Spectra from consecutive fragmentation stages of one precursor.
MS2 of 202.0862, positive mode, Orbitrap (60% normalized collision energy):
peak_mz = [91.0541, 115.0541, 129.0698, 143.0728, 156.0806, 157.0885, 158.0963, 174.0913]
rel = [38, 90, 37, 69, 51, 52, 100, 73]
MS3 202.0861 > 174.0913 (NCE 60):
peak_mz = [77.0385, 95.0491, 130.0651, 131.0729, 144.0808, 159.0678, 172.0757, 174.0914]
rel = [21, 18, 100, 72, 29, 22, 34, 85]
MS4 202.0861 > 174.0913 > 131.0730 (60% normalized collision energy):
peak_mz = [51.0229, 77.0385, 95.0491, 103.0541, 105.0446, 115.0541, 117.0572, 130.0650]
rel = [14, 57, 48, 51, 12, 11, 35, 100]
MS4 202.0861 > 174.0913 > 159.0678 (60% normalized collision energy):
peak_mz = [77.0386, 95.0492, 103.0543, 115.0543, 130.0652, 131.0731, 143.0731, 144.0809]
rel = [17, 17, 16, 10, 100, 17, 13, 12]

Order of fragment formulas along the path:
C12H12NO2+ -(CO)-> C11H12NO+ -(C2H3O)-> C9H9N+
C12H12NO2+ -(CO)-> C11H12NO+ -(CH3)-> C10H9NO+
Q: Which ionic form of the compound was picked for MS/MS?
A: [M+H]+
Q: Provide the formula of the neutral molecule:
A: C12H11NO2
Q: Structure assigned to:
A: 2,3-dimethylquinoline-4-carboxylic acid
Q: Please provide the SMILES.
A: Cc1nc2ccccc2c(C(=O)O)c1C
